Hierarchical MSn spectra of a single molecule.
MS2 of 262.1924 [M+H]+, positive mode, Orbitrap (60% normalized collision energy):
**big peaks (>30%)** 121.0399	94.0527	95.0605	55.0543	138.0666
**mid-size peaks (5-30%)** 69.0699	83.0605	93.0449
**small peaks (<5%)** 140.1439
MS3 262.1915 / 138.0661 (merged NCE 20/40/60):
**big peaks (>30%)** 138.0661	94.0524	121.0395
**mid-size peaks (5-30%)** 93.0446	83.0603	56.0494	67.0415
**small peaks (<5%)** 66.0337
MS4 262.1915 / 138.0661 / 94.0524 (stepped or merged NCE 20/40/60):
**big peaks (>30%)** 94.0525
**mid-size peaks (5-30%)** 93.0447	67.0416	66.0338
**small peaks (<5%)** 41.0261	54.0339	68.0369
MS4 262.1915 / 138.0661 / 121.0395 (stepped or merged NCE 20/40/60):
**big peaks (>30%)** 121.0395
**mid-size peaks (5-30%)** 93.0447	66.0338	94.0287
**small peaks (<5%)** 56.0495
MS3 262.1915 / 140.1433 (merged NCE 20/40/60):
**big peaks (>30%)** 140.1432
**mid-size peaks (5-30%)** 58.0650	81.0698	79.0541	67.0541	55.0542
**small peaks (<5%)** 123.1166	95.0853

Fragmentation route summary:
C15H24N3O+, minus C9H16 gives C6H8N3O+, minus CH2NO gives C5H6N2+
C15H24N3O+, minus C9H16 gives C6H8N3O+, minus H3N gives C6H5N2O+
C15H24N3O+, minus C6H6N2O gives C9H18N+
{"formula": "C15H23N3O", "smiles": "CCC(NC(=O)Cc1cncnc1)C1CCCCC1"}
